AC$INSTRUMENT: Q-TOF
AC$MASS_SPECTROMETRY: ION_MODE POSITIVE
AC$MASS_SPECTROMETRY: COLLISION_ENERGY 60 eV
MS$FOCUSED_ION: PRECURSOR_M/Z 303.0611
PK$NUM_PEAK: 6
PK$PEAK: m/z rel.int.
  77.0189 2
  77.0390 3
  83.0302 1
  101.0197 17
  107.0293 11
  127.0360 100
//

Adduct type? [M+H]+. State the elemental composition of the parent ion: C12H13F2N2O3S+. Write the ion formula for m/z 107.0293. C7H4F+. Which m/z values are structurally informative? 77.0390 = phenyl. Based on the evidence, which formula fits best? C12H12F2N2O3S. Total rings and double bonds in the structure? 7. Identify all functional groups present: sulfonamide; benzene ring; aryl fluoride. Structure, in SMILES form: CN(Cc1ccc(F)cc1F)S(=O)(=O)Cc1ccon1.
